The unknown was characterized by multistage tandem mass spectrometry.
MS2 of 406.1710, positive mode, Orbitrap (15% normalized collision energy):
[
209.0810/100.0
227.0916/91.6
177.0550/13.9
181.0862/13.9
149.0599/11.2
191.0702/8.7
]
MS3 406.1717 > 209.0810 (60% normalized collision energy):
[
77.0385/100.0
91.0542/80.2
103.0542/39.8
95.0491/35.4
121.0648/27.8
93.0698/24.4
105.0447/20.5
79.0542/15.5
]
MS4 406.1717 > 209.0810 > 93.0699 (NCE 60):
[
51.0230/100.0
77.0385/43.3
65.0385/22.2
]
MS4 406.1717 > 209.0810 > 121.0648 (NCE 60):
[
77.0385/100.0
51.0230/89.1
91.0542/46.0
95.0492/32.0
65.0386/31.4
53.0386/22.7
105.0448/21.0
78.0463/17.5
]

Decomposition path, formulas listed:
C17H28NO10+ -(C6H15NO6)-> C11H13O4+ -(C4H4O4)-> C7H9+
C17H28NO10+ -(C6H15NO6)-> C11H13O4+ -(C3H4O3)-> C8H9O+
Which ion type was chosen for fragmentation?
[M+NH4]+
Elemental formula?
C17H24O10
Classification:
Lipids and lipid-like molecules > Prenol lipids > Terpene glycosides
What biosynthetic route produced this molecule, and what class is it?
Terpenoids / Monoterpenoids
Which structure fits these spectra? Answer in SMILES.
COC(=O)C1=COC(OC2OC(CO)C(O)C(O)C2O)C2C(CO)=CCC12
What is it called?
Geniposide
Where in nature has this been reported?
Gardenia jasminoides, Rehmannia glutinosa, Lippia alba and 6 more
